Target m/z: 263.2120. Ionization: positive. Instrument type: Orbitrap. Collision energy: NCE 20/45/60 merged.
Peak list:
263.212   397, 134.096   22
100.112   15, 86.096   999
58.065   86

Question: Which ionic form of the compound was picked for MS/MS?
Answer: [M]+
Question: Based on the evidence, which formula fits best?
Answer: C16H27N2O+
Question: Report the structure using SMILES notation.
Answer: CC[N+](CC)(CC)CC(=O)Nc1c(C)cccc1C
